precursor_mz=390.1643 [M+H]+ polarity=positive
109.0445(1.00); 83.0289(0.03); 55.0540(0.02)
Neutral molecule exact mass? 389.1573
Candidate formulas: C12H20FN9O5 (-0.3 ppm), C20H24FN3O2S (-0.8 ppm), C13H24N7O5P (-1.6 ppm), C17H22F3N3O4 (+2.0 ppm), C16H33Cl2NO3S (+3.1 ppm); 49 CHNOPSFCl formulas within 5 ppm
Neutral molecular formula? C20H24FN3O2S
Interpreted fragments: 109.0445 C7H6F+
Signature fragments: 109.0445 = fluorobenzyl
Unsaturation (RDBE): 10
Moieties: amide, thioether, benzene ring, pyrimidine, aryl fluoride
Can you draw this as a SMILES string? C(Sc1nc(=O)cc(CC(=O)NCC2CCCCC2)[nH]1)c1ccc(F)cc1
Instrument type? Orbitrap ID-X
Energy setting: NCE 60%
